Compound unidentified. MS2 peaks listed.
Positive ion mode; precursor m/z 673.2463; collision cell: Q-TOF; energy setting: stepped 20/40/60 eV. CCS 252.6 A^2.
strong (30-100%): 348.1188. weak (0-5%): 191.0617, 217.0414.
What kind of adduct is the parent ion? [2M+Na]+. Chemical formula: C15H23N3OS2. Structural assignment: CC(NC(=O)NCC1(C)CCCS1)c1csc(C2CC2)n1.
